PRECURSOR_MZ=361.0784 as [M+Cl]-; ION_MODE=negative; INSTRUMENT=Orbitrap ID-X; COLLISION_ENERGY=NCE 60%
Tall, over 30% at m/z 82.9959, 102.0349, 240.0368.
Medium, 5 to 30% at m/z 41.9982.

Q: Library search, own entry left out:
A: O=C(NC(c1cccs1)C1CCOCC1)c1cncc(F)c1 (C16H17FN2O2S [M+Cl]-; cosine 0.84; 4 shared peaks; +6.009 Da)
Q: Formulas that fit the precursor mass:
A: C18H18N2O2S (+0.3 ppm), C17H20ClFO3 (+1.5 ppm), C16H20FO4P (+2.1 ppm), C15H16F2N2O4 (+3.6 ppm), C11H21ClFN4O2P (+4.7 ppm); 31 CHNOPSFCl formulas within 5 ppm
Q: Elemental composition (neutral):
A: C18H18N2O2S
Q: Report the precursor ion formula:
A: C18H18ClN2O2S-
Q: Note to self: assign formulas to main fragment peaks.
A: 240.0368 C13H8N2OS-; 102.0349 C7H4N-; 82.9959 C4H3S-; 41.9982 CNO-
Q: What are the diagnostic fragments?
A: 41.9982 = cyanate
Q: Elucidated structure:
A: N#Cc1cccc(C(=O)NC(c2cccs2)C2CCOCC2)c1
